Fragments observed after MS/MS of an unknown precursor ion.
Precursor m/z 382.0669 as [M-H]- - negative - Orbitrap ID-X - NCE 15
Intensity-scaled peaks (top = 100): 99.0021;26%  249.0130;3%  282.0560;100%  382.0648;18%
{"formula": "C19H14FN3O3S", "smiles": "O=C(Nc1nccs1)C(c1cc(F)ccc1O)N1Cc2ccccc2C1=O"}
